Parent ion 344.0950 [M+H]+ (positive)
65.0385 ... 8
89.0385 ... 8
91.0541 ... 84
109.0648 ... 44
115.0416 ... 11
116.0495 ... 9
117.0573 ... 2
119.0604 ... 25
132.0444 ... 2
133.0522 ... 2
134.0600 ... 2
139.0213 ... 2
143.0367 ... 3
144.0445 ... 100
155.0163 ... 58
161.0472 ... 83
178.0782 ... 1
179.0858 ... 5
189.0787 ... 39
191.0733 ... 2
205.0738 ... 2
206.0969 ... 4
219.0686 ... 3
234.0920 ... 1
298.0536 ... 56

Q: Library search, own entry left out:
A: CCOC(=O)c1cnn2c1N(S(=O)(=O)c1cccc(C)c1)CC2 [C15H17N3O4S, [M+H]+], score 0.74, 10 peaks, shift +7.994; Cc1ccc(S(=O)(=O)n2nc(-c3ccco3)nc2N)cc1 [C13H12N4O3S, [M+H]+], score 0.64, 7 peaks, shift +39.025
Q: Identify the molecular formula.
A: C18H17NO4S
Q: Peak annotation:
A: 161.0472 C9H7NO2+; 144.0445 C9H6NO+; 91.0541 C7H7+
Q: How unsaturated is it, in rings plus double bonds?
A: 11
Q: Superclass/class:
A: Indolecarboxylic acids and derivatives
Q: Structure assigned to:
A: NOD-IN-1
Q: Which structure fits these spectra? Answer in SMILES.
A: c1cc(S(=O)(=O)n2c(C(=O)OCC)cc3ccccc32)ccc1C
Q: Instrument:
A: Orbitrap ID-X
Q: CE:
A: merged NCE 15/20/60
